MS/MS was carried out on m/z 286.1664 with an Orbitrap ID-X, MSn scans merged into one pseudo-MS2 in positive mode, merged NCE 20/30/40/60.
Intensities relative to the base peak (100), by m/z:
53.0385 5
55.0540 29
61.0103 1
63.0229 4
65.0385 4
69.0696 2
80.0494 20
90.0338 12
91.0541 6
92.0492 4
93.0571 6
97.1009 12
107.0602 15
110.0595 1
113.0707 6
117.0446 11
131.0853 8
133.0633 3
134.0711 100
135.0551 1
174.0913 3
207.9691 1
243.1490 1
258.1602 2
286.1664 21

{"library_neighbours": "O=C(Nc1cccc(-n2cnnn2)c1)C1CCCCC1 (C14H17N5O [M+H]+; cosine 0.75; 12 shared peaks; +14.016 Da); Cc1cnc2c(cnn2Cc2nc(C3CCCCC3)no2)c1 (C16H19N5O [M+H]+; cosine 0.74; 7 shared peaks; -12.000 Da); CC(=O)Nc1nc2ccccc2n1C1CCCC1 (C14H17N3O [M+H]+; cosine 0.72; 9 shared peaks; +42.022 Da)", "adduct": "[M+H]+", "candidate_formulas": "C7H21ClFN9 (-0.4 ppm), C15H19N5O (+0.6 ppm), C11H24FNO6 (+1.3 ppm), C15H27NS2 (+2.2 ppm), C12H20FN5O2 (-3.4 ppm)", "formula": "C15H19N5O", "groups": "amide, benzene ring", "name": "2-CYCLOHEXYL-N-[3-(1H-1,2,3,4-TETRAAZOL-1-YL)PHENYL]ACETAMIDE", "smiles": "O=C(CC1CCCCC1)Nc1cccc(-n2cnnn2)c1"}
